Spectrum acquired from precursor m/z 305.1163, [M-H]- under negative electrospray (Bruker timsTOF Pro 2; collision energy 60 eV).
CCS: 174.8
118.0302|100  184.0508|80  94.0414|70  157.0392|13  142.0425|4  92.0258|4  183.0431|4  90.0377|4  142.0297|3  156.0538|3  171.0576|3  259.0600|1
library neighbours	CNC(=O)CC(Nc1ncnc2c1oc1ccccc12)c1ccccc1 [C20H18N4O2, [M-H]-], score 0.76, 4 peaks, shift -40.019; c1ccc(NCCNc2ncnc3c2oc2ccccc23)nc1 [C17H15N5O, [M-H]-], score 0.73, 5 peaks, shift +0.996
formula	C16H14N6O
groups	benzene ring; furan; pyrimidine
smiles	c1ccc2c(c1)oc1c(NCCNc3cnccn3)ncnc12
